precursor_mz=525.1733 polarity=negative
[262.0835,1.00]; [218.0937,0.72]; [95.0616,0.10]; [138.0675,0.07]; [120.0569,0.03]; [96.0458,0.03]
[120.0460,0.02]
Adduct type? [2M-H]-. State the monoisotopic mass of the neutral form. 263.0906. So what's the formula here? C12H13N3O4. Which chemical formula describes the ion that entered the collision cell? C24H25N6O8-. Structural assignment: CCc1cc(C(=O)NCc2ccc(C(=O)O)o2)n[nH]1. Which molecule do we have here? 5-{[(5-ethyl-1H-pyrazol-3-yl)formamido]methyl}furan-2-carboxylic acid. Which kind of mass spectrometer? Bruker timsTOF Pro 2. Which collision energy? stepped 20/40/60 eV. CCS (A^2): 224.2.
